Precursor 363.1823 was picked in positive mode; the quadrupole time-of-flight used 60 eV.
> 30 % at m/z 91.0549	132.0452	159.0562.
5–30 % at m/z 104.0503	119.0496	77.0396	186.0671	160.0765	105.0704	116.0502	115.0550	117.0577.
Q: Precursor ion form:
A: [M+H]+
Q: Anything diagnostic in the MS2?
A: 91.0549 = benzyl/tropylium, 77.0396 = phenyl
Q: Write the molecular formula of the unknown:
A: C21H22N4O2
Q: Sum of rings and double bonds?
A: 13
Q: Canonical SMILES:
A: CC1(c2ccccc2)CN(C(=O)c2ccccc2Cn2cncn2)CCO1
